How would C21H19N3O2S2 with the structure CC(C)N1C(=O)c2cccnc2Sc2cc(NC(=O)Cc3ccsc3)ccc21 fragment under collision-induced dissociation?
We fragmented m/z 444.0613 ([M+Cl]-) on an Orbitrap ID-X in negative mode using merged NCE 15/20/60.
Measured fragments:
408.0844 100 <C21H18N3O2S2->
268.0175 33
407.9766 14
444.0614 13
41.9980 10 <CNO->
284.0851 8
250.0971 7
241.0312 7
173.0227 6
376.0376 6
